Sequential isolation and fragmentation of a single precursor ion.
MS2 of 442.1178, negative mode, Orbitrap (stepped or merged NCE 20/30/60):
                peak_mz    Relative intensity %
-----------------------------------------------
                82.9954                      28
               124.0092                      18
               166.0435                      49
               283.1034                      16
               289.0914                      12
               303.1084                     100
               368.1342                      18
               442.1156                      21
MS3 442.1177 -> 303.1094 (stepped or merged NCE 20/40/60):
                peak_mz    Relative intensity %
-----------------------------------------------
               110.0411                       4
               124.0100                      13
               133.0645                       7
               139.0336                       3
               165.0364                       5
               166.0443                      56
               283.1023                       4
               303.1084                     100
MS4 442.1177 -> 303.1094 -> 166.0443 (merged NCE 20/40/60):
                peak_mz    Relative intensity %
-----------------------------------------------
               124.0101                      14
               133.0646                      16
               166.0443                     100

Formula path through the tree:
C21H21FN5OS2- -(C6H5NOS)-> C15H16FN4S- -(C8H8FN)-> C7H8N3S-
Which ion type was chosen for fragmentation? [M-H]-. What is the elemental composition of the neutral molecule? C21H22FN5OS2. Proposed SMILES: O=C(CSc1cc(N2CCN(c3ccccc3F)CC2)ncn1)NCc1cccs1.
